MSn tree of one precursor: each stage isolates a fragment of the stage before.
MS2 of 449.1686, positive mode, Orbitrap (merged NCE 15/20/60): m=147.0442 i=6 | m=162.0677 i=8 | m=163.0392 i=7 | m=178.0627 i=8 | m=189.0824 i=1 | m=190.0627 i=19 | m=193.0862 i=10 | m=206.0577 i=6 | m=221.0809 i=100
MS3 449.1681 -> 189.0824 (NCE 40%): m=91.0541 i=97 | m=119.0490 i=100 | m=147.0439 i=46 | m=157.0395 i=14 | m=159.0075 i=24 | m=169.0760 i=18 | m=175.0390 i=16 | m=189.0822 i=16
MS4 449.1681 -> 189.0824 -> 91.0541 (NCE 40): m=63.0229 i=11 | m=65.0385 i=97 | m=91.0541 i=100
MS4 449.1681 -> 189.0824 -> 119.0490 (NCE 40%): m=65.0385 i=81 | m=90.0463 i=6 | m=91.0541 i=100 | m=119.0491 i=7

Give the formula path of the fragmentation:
C23H24F3N2O4+ -(C12H14F2O4)-> C11H10FN2+ -(C4H3FN2)-> C7H7+
Q: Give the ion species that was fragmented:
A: [M+H]+
Q: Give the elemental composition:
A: C23H23F3N2O4
Q: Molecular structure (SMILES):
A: COc1cc(C=CC(=O)NCCn2c(C(F)(F)F)cc3ccccc32)cc(OC)c1OC
Q: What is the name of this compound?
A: TG6-10-1
